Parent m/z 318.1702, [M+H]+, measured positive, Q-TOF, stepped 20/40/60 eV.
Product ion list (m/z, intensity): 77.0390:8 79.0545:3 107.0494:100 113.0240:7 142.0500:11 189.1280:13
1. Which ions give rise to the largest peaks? 189.1280 C13H17O+; 142.0500 C6H8NO3+; 107.0494 C7H7O+
2. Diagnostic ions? 107.0494 = hydroxybenzyl, 77.0390 = phenyl
3. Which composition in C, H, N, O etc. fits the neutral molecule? C18H23NO4
4. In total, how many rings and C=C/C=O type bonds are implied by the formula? 8
5. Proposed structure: O=C(O)C1(C(=O)NCc2ccc(OC3CCCCC3)cc2)CC1
